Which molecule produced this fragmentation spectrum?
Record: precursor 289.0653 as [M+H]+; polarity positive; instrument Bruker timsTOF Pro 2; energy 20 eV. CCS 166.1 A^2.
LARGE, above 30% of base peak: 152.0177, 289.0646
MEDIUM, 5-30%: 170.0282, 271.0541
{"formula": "C14H12N2O3S", "groups": "amide; benzene ring; thiazole", "smiles": "O=C(Nc1ccc2c(c1)OCO2)c1csc(C2CC2)n1"}
